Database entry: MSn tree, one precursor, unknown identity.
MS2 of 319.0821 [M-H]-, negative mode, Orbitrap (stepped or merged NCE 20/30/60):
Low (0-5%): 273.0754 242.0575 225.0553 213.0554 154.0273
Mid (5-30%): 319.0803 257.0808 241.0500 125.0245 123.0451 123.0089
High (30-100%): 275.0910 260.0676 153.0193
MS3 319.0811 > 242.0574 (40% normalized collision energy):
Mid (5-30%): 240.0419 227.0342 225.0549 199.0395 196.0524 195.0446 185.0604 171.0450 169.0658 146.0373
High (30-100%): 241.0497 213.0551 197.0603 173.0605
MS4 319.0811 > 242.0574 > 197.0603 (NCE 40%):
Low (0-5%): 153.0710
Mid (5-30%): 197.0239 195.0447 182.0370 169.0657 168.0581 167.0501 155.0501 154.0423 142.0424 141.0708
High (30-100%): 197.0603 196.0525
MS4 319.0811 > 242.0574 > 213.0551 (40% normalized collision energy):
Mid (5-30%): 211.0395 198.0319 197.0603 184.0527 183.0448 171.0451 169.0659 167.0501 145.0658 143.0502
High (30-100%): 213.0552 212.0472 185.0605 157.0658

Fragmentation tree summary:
C16H15O7- -(C2H5O3)-> C14H10O4- -(CHO2)-> C13H9O2-
C16H15O7- -(C2H5O3)-> C14H10O4- -(CHO)-> C13H9O3-
Based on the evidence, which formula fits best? C16H16O7. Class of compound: Benzenoids > Benzene and substituted derivatives > Diphenylethers. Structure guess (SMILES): COc1cc(O)c(Oc2cc(C)cc(O)c2C(=O)O)c(CO)c1. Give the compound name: barceloneic acid A.
